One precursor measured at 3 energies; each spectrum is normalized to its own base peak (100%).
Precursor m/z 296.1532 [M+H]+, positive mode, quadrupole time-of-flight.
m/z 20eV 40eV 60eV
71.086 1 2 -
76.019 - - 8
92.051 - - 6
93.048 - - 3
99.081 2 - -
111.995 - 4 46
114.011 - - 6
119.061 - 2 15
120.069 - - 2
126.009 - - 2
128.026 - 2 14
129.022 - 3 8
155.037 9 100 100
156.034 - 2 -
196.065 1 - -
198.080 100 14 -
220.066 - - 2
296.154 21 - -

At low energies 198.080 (C9H13ClN3+) dominates the spectrum; 155.037 (C7H8ClN2+) does so at high energies.
- Formula: C15H22ClN3O
- Tentative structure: N1(C(=O)CC(C)CC)CCN(c2ncccc2Cl)CC1
